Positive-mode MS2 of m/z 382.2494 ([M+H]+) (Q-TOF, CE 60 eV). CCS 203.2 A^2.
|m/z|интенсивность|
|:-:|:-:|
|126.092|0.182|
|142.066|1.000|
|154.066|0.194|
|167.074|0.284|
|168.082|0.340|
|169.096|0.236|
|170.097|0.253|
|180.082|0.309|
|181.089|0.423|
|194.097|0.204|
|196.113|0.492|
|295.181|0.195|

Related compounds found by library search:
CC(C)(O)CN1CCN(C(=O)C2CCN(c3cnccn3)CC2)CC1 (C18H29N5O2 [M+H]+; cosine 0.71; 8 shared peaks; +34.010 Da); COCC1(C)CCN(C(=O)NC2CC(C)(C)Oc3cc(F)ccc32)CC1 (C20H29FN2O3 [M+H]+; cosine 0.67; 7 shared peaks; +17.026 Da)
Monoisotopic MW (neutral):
381.2416
Give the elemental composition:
C23H31N3O2
Exercise: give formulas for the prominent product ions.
196.113 C14H14N+, 181.089 C13H11N+, 142.066 C10H8N+
Which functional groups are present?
amide; tertiary amine; benzene ring; pyridine; piperidine; morpholine
Structure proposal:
O=C(CCCCN1CCOCC1)N1CCC(c2cccc3cnccc23)CC1
